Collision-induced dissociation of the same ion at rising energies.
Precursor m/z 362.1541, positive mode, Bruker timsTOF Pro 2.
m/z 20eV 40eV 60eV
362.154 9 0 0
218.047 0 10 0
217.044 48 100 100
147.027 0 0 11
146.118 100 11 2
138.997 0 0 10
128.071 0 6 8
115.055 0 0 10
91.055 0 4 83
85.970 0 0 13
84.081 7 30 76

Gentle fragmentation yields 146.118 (C7H16NO2+) as the main ion, while stronger fragmentation makes 217.044 (C11H9N2OS+) the main ion.
How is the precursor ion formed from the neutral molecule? [M+H]+
Which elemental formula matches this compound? C18H23N3O3S
Structure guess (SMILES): O=C(Nc1ncc(Cc2ccccc2)s1)N1CCCC(OCCO)C1
Known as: N-(5-benzyl-1,3-thiazol-2-yl)-3-(2-hydroxyethoxy)piperidine-1-carboxamide
